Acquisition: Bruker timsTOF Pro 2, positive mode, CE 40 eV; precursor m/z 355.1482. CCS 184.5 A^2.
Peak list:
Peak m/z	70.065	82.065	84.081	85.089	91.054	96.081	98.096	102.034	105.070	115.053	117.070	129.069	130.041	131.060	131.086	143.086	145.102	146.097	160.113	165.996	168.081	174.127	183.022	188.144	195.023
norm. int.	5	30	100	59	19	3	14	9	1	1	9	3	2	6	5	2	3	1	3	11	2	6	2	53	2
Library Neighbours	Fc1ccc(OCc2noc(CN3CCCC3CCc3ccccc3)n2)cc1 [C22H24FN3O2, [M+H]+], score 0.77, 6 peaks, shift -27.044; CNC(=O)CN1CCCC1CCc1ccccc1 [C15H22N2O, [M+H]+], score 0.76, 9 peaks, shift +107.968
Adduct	[M+H]+
Neutral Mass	354.1402
Candidate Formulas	C20H22N2O2S (+2.0 ppm), C11H19N10O2P (-5.9 ppm), C16H28ClFO3S (-6.3 ppm), C12H20F6N2O3 (+8.8 ppm); 78 CHNOPSFCl formulas within 10 ppm
Formula	C20H22N2O2S
Precursor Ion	C20H23N2O2S+
Fragments	188.144 C13H18N+, 85.089 C5H11N+, 84.081 C5H10N+
Diagnostic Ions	91.054 = benzyl/tropylium, 84.081 = tetrahydropyridinium (piperidine type)
Groups	nitrile, sulfonamide, benzene ring, piperidine
Name	2-{[4-(2-phenylethyl)piperidin-1-yl]sulfonyl}benzonitrile
Smiles	N#Cc1ccccc1S(=O)(=O)N1CCC(CCc2ccccc2)CC1
